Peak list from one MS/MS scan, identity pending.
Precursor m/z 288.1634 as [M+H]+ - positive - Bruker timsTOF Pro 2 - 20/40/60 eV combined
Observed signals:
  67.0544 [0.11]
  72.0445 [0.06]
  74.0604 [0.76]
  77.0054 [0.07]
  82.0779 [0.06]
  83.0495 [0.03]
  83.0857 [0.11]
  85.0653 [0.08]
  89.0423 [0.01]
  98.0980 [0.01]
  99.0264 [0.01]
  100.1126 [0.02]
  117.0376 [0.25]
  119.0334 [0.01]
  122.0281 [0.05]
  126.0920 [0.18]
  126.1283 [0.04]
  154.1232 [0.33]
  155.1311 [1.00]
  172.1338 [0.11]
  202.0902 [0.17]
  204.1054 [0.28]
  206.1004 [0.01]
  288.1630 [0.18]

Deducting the [M+H]+ adduct from the precursor gives 288.1634 - 1.0073 = 287.1561 Da.
Filtering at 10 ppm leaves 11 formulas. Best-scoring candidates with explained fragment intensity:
C12H19F2N5O +1.2 ppm, 80%
C14H25NO3S +2.1 ppm, 99%
C10H24F2N3O2P -4.5 ppm, 61%
C14H22FNO4 +9.9 ppm, 77%
m/z 89.0423 is explained by C14H25NO3S as C4H9S+; no subformula of C12H19F2N5O matches it.
Most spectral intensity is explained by C14H25NO3S; it sits at +2.1 ppm with RDBE 3.
Interpreting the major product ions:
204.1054 C9H18NO2S+, loss of C5H8O
202.0902 C9H16NO2S+, loss of C5H10O
155.1311 C9H17NO+, loss of C5H9O2S
154.1232 C9H16NO+, loss of C5H10O2S
126.0920 C7H12NO+, loss of C7H14O2S
117.0376 C5H9OS+, loss of C9H17NO2
74.0604 C3H8NO+, loss of C11H18O2S
All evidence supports C14H25NO3S with the connectivity CC1OCCC1S(=O)C(C)C(=O)NC1CCCCC1.
Isomers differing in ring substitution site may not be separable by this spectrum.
